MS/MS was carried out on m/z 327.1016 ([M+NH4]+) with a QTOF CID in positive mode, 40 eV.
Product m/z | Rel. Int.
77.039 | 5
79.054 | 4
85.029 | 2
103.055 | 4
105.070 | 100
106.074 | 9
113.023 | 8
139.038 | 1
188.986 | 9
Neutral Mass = 309.0671
Candidate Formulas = C12H9F2N5O3 (+1.4 ppm), C7H12F5N5OS (-1.6 ppm), C14H15NO5S (+2.2 ppm), C12H17F2NO2S2 (+2.9 ppm), C10H9ClFN9 (+7.9 ppm); 58 CHNOPSFCl formulas within 10 ppm
Formula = C14H15NO5S
Diagnostic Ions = 77.039 = phenyl
Rdbe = 8
Smiles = COC(=O)c1ccc(S(=O)(=O)NCc2ccccc2C)o1
